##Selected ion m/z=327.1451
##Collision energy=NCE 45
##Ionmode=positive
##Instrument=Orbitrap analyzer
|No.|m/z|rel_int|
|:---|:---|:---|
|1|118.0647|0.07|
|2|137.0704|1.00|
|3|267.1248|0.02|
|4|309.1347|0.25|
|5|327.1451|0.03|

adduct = [M+H]+
candidate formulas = C17H18N4O3 (-0.2 ppm), C17H26O2S2 (+1.2 ppm), C14H27FO3S2 (-2.3 ppm), C12H19ClN8O (+2.4 ppm), C11H24Cl2N6O (-3.2 ppm); 23 CHNOPSFCl formulas within 5 ppm
formula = C17H18N4O3
precursor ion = C17H19N4O3+
fragments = 309.1347 C17H17N4O2+, 118.0647 C8H8N+
smiles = CC(=O)c1ccc(NC(=O)c2cc(N3CCOCC3)ncn2)cc1
